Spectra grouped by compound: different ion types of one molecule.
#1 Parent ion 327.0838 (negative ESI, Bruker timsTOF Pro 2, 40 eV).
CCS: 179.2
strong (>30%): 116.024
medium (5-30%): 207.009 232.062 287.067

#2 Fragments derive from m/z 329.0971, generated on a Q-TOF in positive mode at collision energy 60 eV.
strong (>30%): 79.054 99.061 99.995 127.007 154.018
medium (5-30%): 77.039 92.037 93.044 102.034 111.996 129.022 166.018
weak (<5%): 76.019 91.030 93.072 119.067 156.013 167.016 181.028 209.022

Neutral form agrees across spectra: 328.0911 from 327.0838 as [M-H]-, 328.0898 from 329.0971 as [M+H]+.
- Write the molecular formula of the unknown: C14H15ClF2N4O
- Assign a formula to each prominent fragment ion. from the [M+H]+ precursor, 209.022 C8H6ClN4O+; 99.061 C6H8F+; 79.054 C6H7+
- Write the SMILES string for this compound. O=C(NCc1nnc2c(Cl)cccn12)C1(C(F)F)CCCC1
